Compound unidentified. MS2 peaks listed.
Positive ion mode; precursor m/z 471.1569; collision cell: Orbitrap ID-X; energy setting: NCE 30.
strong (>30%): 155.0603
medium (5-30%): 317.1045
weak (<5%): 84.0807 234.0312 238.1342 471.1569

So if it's [M+H]+, the molecule itself is 471.1569 - 1.0073 = 470.1496 Da.
Taking C23H21F3N6S from the 174 candidates at 5 ppm (-0.9 ppm error, RDBE 15).
Sub-formulas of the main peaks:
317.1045 C13H16F3N4S+, loss of C10H6N2
155.0603 C10H7N2+, loss of C13H15F3N4S
Pieces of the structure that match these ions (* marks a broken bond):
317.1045 *N1CCC(Nc2ncnc3sc(CC(F)(F)F)cc23)CC1
155.0603 *Cc1ccc2[nH]c(C#N)cc2c1
We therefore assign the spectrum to N#Cc1cc2cc(CN3CCC(Nc4ncnc5sc(CC(F)(F)F)cc45)CC3)ccc2[nH]1, a compound of formula C23H21F3N6S.
